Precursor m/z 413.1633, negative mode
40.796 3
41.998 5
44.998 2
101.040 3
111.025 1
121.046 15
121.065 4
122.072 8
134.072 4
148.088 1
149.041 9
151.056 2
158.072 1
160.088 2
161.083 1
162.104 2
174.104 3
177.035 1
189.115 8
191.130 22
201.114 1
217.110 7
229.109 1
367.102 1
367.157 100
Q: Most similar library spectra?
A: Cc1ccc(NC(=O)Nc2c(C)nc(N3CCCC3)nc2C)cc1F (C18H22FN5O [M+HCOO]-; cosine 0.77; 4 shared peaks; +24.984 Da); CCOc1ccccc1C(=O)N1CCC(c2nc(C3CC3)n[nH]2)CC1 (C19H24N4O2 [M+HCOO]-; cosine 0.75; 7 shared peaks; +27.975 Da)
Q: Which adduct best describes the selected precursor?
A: [M+HCOO]-
Q: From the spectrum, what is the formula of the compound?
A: C20H21FN4O2
Q: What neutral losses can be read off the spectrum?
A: CH2O2 (formic acid from the adduct) to 367.157
Q: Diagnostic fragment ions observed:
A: 41.998 = cyanate
Q: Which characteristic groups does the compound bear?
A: amide; benzene ring; piperidine; furan; aryl fluoride
Q: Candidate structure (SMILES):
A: Cc1c(C(=O)N2CCCC(c3n[nH]c(C4CC4)n3)C2)oc2ccc(F)cc12
Q: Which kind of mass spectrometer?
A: Orbitrap ID-X, MSn scans merged into one pseudo-MS2
Q: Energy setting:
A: merged NCE 15/20/40/60
